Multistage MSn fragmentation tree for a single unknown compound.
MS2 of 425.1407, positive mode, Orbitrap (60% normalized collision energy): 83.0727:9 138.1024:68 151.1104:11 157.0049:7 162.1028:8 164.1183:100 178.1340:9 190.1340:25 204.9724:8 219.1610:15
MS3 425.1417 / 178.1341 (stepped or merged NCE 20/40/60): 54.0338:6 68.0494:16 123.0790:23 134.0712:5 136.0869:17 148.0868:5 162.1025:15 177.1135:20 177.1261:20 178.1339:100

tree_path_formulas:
C19H26ClN4O3S+, minus C9H10ClNO3S gives C10H16N3+
Q: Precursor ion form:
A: [M+H]+
Q: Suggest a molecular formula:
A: C19H25ClN4O3S
Q: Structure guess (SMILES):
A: COc1ccc(S(=O)(=O)N2CCCC(c3nnc4n3CCCCC4)C2)cc1Cl
